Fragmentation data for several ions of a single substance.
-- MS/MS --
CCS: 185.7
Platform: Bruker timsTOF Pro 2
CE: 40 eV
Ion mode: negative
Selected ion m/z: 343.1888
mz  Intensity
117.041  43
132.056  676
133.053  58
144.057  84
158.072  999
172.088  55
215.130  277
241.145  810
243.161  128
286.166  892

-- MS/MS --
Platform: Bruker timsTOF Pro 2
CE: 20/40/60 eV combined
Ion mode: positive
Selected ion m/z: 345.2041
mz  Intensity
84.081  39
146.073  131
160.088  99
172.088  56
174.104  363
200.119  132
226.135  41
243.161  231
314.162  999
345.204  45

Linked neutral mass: 344.1961 from 343.1888 as [M-H]-, 344.1968 from 345.2041 as [M+H]+
Predicted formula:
C17H24N6O2
Identify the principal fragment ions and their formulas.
from the [M+H]+ precursor, 314.162 C16H20N5O2+, 243.161 C14H19N4+, 200.119 C12H14N3+, 174.104 C10H12N3+, 146.073 C8H8N3+
Annotation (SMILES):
C1CCN(c2nc3ccccc3[nH]2)CCN1C(C)C(=O)NC(=O)NC
